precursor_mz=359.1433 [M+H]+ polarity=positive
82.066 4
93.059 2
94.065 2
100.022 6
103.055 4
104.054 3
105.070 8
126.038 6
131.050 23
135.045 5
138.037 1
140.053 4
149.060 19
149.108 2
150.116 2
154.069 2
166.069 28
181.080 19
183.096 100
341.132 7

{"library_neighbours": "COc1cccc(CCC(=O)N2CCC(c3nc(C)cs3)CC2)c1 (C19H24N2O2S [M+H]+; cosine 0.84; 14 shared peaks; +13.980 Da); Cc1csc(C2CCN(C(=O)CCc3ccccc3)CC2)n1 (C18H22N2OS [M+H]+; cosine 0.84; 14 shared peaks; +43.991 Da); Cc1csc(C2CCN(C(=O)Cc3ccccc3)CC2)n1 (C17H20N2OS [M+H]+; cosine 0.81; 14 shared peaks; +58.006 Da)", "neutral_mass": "358.1351", "formula": "C19H22N2O3S", "precursor_ion": "C19H23N2O3S+", "fragments": "183.096 C9H15N2S+, 166.069 C9H12NS+, 131.050 C9H7O+", "smiles": "Cc1csc(C2CCN(C(=O)CCc3ccc(C(=O)O)cc3)CC2)n1", "instrument": "Bruker timsTOF Pro 2", "collision_energy": "40 eV", "ccs": "177.7"}
